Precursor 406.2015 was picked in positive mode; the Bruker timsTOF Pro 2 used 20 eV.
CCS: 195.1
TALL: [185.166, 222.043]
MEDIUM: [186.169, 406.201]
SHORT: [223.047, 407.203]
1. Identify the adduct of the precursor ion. [M+H]+
2. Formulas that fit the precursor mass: C20H28ClN5O2 (+2.6 ppm), C14H30ClF2N5O4 (-3.0 ppm), C18H24FN7O3 (+4.3 ppm), C12H29ClFN7O5 (+9.7 ppm); 90 CHNOPSFCl formulas within 10 ppm
3. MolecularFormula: C20H28ClN5O2
4. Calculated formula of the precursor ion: C20H29ClN5O2+
5. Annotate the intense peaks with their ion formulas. 222.043 C10H9ClN3O+, 185.166 C10H21N2O+
6. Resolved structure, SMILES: CCCC(=O)NCC1CCCN(C(=O)NCc2nc3cccc(Cl)c3n2C)C1
